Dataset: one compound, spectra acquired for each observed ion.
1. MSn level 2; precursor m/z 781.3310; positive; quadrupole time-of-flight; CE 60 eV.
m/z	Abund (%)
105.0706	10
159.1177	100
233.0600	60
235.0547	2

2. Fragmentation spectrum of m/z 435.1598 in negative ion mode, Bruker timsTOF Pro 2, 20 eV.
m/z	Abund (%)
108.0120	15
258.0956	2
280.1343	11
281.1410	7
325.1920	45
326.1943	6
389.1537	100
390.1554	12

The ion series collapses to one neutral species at 390.1619 from 781.3310 as [2M+H]+; 390.1616 from 435.1598 as [M+HCOO]-.
Q: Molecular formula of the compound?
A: C20H26N2O4S
Q: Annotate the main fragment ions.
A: from the [M+HCOO]- precursor, 389.1537 C20H25N2O4S-, 280.1343 C18H18NO2-, 108.0120 C2H6NO2S-
Q: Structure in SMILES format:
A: N(C(=O)c1cc(S(=O)(=O)N(C)C)oc1C)C1(c2cccc(C)c2)CCCC1
